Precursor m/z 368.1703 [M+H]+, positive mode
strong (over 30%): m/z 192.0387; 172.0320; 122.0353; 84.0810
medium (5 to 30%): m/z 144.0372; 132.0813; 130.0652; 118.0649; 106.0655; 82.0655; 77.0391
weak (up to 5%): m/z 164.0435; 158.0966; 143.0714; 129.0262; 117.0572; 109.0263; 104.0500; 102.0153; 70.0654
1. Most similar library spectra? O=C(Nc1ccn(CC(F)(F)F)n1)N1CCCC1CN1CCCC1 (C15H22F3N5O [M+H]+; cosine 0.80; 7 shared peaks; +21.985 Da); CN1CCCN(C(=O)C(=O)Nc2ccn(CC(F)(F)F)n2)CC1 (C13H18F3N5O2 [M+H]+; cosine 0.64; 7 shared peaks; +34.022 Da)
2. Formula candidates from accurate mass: C17H20F3N5O (+2.8 ppm), C11H23ClFN9O2 (-4.6 ppm), C11H25F4N5O2S (-9.5 ppm), C19H23F2NO4 (+9.6 ppm); 55 CHNOPSFCl formulas within 10 ppm
3. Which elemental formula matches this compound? C17H20F3N5O
4. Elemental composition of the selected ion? C17H21F3N5O+
5. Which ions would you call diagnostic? 84.0810 = tetrahydropyridinium (piperidine type), 77.0391 = phenyl
6. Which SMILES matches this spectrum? O=C(Nc1ccn(CC(F)(F)F)n1)N1CCCC(Nc2ccccc2)C1
7. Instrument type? Bruker timsTOF Pro 2
8. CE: 60 eV
9. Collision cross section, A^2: 178.6
